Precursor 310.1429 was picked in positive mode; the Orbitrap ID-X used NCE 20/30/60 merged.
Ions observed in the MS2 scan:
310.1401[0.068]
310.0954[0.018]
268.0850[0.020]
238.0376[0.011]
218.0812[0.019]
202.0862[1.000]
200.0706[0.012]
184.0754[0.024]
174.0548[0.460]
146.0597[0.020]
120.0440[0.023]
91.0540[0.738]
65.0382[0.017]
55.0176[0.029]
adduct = [M+H]+
formula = C19H19NO3
smiles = Oc1[nH]c2ccccc2c(=O)c1CCCOCc1ccccc1
